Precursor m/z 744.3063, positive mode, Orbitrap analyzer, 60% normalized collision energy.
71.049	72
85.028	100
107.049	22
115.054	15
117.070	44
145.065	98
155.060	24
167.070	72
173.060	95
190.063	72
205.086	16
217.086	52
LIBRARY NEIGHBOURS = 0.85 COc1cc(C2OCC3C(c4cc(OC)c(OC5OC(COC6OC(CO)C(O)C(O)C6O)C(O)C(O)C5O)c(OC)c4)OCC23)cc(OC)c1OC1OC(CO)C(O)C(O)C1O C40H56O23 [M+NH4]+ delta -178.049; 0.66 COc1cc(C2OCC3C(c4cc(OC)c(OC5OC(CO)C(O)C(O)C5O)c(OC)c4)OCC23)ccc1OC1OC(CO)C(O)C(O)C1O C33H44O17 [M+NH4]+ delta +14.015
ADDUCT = [M+NH4]+
FORMULA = C34H46O17
PRECURSOR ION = C34H50NO17+
FRAGMENTS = 190.063 C11H10O3+; 173.060 C11H9O2+; 167.070 C9H11O3+; 145.065 C10H9O+; 85.028 C4H5O2+
CLASS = Lignan glycosides
SMILES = COc1cc(C2OCC3C(c4cc(OC)c(OC5OC(CO)C(O)C(O)C5OC5OC(C)C(O)C(O)C5O)c(OC)c4)OCC23)cc(OC)c1O
